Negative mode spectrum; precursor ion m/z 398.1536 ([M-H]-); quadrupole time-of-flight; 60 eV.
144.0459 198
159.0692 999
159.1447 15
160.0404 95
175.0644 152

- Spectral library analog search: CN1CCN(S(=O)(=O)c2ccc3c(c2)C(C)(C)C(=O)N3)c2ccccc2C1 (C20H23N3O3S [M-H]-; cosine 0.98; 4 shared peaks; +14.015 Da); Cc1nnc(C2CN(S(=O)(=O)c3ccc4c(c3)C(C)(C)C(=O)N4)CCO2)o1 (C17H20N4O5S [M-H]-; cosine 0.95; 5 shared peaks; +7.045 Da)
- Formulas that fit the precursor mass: C21H25N3O3S (-2.0 ppm), C16H28F3N3OS2 (-4.3 ppm), C14H19F2N9O3 (+7.5 ppm); 112 CHNOPSFCl formulas within 10 ppm
- Elemental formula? C21H25N3O3S
- What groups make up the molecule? lactam; aniline nitrogen; sulfonamide; benzene ring
- Suggested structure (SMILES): CC1CN(C)c2ccccc2N(S(=O)(=O)c2ccc3c(c2)C(C)(C)C(=O)N3)C1
